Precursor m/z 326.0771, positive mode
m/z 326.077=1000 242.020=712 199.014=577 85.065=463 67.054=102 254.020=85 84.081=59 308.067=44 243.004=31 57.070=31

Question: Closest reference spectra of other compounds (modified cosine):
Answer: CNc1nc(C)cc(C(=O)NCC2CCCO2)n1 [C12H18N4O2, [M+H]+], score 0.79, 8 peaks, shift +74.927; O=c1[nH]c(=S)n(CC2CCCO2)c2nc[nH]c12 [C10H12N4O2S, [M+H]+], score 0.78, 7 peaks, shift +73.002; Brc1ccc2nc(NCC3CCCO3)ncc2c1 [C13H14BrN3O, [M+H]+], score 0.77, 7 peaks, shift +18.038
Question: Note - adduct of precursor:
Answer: [M+H]+
Question: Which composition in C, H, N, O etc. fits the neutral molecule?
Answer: C14H13F2N3O2S
Question: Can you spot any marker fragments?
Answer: 57.070 = butyl cation
Question: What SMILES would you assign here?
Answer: O=C(NCC1CCCO1)c1nnc(-c2c(F)cccc2F)s1
Question: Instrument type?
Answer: Orbitrap ID-X
Question: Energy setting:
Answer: NCE 20
